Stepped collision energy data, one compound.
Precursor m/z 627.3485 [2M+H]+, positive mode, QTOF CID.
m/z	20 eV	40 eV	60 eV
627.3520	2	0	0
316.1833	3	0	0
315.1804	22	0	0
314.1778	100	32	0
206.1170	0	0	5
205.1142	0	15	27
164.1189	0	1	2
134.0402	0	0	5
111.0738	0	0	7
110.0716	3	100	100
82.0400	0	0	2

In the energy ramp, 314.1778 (C17H21FN5+) starts as the base peak and 110.0716 (C5H8N3+) ends as it.
Q: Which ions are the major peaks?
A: 314.1778 C17H21FN5+, 205.1142 C12H14FN2+, 110.0716 C5H8N3+
Q: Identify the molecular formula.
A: C17H20FN5
Q: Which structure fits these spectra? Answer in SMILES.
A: CC(C)C(NCc1cc(C#N)ccc1F)c1nnc2n1CCC2
